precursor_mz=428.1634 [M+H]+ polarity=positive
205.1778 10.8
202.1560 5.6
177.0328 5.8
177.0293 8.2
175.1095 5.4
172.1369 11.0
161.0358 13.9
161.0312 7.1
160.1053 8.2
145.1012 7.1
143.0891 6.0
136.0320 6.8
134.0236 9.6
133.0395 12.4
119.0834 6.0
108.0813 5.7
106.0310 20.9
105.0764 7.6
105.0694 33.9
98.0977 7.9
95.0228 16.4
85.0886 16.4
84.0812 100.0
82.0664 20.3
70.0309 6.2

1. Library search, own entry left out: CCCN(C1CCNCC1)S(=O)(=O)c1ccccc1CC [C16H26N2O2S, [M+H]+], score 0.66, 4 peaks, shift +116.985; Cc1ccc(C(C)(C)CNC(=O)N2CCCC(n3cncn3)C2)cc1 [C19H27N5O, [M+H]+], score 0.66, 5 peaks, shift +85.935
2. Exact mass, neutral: 427.1566
3. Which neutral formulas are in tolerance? C22H25N3O4S (-1.1 ppm), C23H21N7S (-4.2 ppm), C16H27F2N3O6S (-6.4 ppm); 166 CHNOPSFCl formulas within 10 ppm
4. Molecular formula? C22H25N3O4S
5. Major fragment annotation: 161.0358 C8H5N2O2+, 133.0395 C7H5N2O+, 106.0310 C3H8NOS+, 105.0694 C8H9+, 98.0977 C6H12N+, 85.0886 C5H11N+, 84.0812 C5H10N+, 82.0664 C5H8N+
6. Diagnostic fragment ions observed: 84.0812 = tetrahydropyridinium (piperidine type)
7. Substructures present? sulfonamide; benzene ring; piperidine; pyrimidine
8. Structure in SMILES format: Cc1ccc(CCC2CCN(S(=O)(=O)c3ccc4[nH]c(=O)[nH]c(=O)c4c3)CC2)cc1
9. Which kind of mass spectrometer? Bruker timsTOF Pro 2
10. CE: 60 eV
11. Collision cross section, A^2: 208.4
